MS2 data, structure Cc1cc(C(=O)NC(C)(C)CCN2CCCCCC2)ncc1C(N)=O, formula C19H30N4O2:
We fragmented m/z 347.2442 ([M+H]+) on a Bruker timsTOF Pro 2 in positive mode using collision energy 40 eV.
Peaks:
69.070	6	C5H9+
112.112	21	C7H14N+
135.056	10	C7H7N2O+
145.040	8	C8H5N2O+
162.067	100	C8H8N3O+
163.051	10	C8H7N2O2+
180.077	6	C8H10N3O2+
220.108	18	C11H14N3O2+
248.140	26	C13H18N3O2+
Ion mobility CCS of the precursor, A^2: 190.7
